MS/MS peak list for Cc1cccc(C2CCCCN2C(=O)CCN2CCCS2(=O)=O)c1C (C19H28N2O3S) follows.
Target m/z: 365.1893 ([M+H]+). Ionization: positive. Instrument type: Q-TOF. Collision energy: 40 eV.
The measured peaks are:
mz,intensity
70.065,6
119.086,36
134.028,100
136.024,6
145.102,9
173.133,44
190.160,23
